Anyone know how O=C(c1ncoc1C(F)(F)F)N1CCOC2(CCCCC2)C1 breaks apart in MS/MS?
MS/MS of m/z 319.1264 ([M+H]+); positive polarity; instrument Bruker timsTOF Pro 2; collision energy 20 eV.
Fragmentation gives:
{225.049, 100} <C7H8F3N2O3+>
{319.127, 82} <C14H18F3N2O3+>
{207.038, 39} <C7H6F3N2O2+>
{95.086, 26} <C7H11+>
{237.048, 2} <C8H8F3N2O3+>
